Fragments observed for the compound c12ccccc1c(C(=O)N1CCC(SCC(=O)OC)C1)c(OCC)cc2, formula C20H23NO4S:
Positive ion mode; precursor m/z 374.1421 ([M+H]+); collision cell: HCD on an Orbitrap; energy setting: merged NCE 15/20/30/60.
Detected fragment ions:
strong (>30%): 171.0440 [C11H7O2+] 199.0752 [C13H11O2+]
medium (5-30%): 181.0648 [C13H9O+] 143.0489 [C10H7O+] 374.1432 [C20H24NO4S+] 115.0540 [C9H7+]
weak (<5%): 180.0113
